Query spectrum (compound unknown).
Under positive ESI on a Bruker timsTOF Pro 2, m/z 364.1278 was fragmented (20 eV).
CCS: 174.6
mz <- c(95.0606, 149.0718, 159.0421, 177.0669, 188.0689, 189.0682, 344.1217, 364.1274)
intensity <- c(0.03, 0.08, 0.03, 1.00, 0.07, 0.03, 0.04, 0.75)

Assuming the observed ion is [M+H]+, M is 364.1278 - 1.0073 = 363.1205 Da.
For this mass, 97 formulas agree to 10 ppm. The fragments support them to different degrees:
C15H17F4N3O3 -0.2 ppm, 100%
C13H14FN9O3 +0.4 ppm, 100%
C11H16F3N9S +1.0 ppm, 100%
C10H15F2N9O4 -2.7 ppm, 100%
C18H16F3N3O2 +2.9 ppm, 100%
Equally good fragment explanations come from C18H16F3N3O2 and C15H17F4N3O3. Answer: C18H16F3N3O2, with +2.9 ppm error and RDBE 11.
The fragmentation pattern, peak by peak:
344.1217 C18H16F2N3O2+, loss of hydrogen fluoride (FH)
188.0689 C9H9F3N+, loss of C9H8N2O2
177.0669 C9H9N2O2+, loss of C9H8F3N
159.0421 C8H6F3+, loss of C10H11N3O2
Substructure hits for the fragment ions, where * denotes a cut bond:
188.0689 *CN(*)Cc1cccc(C(F)(F)F)c1
177.0669 *C(=O)CC(*)C(=O)Nc1ccccn1
159.0421 *Cc1cccc(C(F)(F)F)c1
Pretty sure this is O=C(Nc1ccccn1)C1CC(=O)N(Cc2cccc(C(F)(F)F)c2)C1 - formula checks out as C18H16F3N3O2.
